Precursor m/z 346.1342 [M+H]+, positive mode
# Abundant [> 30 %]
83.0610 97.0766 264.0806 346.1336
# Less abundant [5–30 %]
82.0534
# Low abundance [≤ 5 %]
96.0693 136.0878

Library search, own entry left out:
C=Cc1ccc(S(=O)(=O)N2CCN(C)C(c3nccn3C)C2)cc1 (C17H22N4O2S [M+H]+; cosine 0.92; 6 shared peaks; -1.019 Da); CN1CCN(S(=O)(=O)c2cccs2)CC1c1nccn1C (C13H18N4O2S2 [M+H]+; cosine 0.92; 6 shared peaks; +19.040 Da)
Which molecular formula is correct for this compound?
C16H19N5O2S
Give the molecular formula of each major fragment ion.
264.0806 C12H14N3O2S+, 97.0766 C5H9N2+, 83.0610 C4H7N2+
Assign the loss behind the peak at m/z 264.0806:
C4H6N2
Molecule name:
3-{[4-methyl-3-(1-methyl-1H-imidazol-2-yl)piperazin-1-yl]sulfonyl}benzonitrile
Structure, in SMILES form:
CN1CCN(S(=O)(=O)c2cccc(C#N)c2)CC1c1nccn1C
Which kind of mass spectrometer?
Bruker timsTOF Pro 2
CE:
20/40/60 eV combined
CCS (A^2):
181.4
